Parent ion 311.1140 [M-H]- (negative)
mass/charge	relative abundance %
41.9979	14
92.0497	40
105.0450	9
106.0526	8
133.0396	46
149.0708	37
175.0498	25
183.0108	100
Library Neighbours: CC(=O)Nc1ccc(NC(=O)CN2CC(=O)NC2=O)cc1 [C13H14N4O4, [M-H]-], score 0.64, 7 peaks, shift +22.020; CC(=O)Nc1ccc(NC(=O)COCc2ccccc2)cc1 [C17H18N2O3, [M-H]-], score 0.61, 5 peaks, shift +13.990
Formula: C16H16N4O3
Smiles: CC(=O)Nc1ccc(NC(=O)c2ccc(NC(N)=O)cc2)cc1
Instrument: Orbitrap ID-X
Collision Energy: NCE 60%
